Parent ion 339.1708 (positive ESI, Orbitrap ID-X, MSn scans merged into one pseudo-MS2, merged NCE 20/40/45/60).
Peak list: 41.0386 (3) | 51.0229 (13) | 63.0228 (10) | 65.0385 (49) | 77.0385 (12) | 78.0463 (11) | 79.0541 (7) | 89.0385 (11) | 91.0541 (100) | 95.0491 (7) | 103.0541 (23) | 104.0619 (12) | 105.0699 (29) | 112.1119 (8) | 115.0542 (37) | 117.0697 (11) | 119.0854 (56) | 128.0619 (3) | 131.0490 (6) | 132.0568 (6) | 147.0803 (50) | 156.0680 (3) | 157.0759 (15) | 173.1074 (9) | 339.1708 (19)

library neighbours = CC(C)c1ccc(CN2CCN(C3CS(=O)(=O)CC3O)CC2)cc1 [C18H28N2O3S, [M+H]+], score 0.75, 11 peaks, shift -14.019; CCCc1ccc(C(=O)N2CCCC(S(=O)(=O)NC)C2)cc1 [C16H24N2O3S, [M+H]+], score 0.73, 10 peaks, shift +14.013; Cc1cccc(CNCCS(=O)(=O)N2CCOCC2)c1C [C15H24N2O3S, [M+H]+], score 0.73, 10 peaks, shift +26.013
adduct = [M+H]+
formula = C20H22N2O3
fragments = 157.0759 C10H9N2+; 147.0803 C10H11O+; 119.0854 C9H11+; 115.0542 C9H7+; 105.0699 C8H9+; 103.0541 C8H7+; 91.0541 C7H7+; 65.0385 C5H5+
diagnostic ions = 77.0385 = phenyl
smiles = CC(=O)OC(COc1cccc(C)c1)Cn1c(C)nc2ccccc21
